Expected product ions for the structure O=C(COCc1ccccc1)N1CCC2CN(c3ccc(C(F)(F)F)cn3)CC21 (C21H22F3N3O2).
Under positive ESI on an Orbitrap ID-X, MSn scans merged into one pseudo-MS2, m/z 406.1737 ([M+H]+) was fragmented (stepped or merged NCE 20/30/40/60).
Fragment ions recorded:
41.0386: 2.3 = C3H5+;
51.0229: 5.2 = C4H3+;
63.0228: 5.5 = C5H3+;
65.0385: 43.5 = C5H5+;
91.0540: 100.0 = C7H7+;
256.1055: 3.2 = C12H13F3N3+;
314.1112: 13.6 = C14H15F3N3O2+;
406.1738: 13.2 = C21H23F3N3O2+
